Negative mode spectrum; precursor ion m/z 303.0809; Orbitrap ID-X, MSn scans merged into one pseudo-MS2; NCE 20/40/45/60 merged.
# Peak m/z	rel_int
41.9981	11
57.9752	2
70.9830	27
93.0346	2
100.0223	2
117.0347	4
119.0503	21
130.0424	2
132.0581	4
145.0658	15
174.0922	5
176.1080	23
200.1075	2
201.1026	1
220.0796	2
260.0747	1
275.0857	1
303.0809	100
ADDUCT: [M-H]-
FORMULA: C15H16N2O3S
PRECURSOR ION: C15H15N2O3S-
DIAGNOSTIC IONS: 41.9981 = cyanate
SMILES: O=C(c1csc(=O)[nH]1)N1CCC(c2ccc(O)cc2)CC1
